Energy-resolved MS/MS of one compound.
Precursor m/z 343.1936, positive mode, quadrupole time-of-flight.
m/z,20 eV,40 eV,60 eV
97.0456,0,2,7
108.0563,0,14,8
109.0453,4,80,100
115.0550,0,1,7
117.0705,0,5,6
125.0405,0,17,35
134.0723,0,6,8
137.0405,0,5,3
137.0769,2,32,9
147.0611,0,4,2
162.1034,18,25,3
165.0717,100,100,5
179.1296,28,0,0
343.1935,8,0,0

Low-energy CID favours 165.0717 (C10H10FO+), whereas high-energy CID favours 109.0453 (C7H6F+).
Adduct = [M+H]+
Formula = C19H23FN4O
Smiles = Fc1ccc2c(c1)C(NC1CCN(c3ncccn3)CC1)CCCO2
